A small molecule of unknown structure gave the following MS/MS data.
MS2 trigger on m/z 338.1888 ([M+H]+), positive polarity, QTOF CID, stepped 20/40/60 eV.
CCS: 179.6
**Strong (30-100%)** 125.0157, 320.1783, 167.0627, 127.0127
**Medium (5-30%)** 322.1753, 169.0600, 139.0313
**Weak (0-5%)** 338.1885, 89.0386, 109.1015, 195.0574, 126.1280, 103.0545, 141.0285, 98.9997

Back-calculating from [M+H]+, 338.1888 - 1.0073 yields a neutral mass of 337.1815 Da.
Of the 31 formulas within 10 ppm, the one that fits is C19H28ClNO2 (+2.0 ppm, RDBE 6).
Peak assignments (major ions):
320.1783 C19H27ClNO+, loss of water (H2O)
167.0627 C10H12Cl+, loss of C9H17NO2
125.0157 C7H6Cl+, loss of C12H23NO2; chlorobenzyl
89.0386 C7H5+, loss of C12H24ClNO2
Substructure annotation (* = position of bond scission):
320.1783 *C1(CCC)CCN(C(=O)C(C)(C)Cc2cccc(Cl)c2)CC1
167.0627 *C(C)(C)Cc1cccc(Cl)c1
125.0157 *Cc1cccc(Cl)c1
89.0386 *Cc1cccc(*)c1
With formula C19H28ClNO2, the structure that explains the spectrum is CCCC1(O)CCN(C(=O)C(C)(C)Cc2cccc(Cl)c2)CC1.
